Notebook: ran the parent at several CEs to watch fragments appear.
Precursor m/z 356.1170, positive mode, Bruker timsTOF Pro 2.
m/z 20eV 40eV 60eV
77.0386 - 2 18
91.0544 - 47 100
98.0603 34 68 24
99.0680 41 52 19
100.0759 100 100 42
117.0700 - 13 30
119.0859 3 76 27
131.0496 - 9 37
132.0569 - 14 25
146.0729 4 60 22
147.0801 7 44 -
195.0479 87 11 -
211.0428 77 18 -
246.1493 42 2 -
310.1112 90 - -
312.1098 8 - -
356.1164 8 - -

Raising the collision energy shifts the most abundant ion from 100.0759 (C5H10NO+) to 91.0544 (C7H7+).
Adduct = [M+H]+
Fragments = 310.1112 C15H20NO4S+; 211.0428 C10H11O3S+; 195.0479 C10H11O2S+; 147.0801 C10H11O+; 146.0729 C10H10O+; 132.0569 C9H8O+; 131.0496 C9H7O+; 119.0859 C9H11+
Formula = C16H21NO6S
Smiles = CC1OCCN(S(=O)(=O)c2cccc3c2OC(C)(C)C3)C1C(=O)O
Name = (2R,3S)-4-[(2,2-dimethyl-2,3-dihydro-1-benzofuran-7-yl)sulfonyl]-2-methylmorpholine-3-carboxylic acid
